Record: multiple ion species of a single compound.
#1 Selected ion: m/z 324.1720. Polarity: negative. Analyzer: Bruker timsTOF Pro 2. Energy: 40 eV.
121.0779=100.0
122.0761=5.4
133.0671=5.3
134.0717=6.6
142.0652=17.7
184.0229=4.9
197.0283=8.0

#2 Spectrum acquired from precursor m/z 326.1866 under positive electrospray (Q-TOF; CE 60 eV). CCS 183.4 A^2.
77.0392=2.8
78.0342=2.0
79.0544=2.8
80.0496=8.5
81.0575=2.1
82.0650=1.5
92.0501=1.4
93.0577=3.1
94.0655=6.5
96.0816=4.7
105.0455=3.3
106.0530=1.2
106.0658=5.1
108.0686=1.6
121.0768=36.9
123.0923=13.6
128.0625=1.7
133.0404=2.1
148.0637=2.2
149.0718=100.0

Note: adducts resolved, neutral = 325.1793 from 324.1720 as [M-H]-, 325.1793 from 326.1866 as [M+H]+.
formula: C19H23N3O2
fragments: from the [M-H]- precursor, 133.0671 C9H9O-, 121.0779 C7H9N2-
name: 1-(2,6-dimethylpyridin-3-yl)-3-{[(1s,3s)-3-hydroxy-1-phenylcyclobutyl]methyl}urea
smiles: Cc1ccc(NC(=O)NCC2(c3ccccc3)CC(O)C2)c(C)n1
